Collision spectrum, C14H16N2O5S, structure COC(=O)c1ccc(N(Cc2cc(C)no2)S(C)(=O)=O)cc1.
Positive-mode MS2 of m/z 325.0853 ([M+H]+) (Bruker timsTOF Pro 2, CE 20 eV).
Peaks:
+++ [over 30%]: 293.0602
++ [5 to 30%]: 163.0634, 246.1006
+ [up to 5%]: 96.0452, 164.0710, 186.0796, 245.0928, 325.0865
CCS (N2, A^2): 179.9
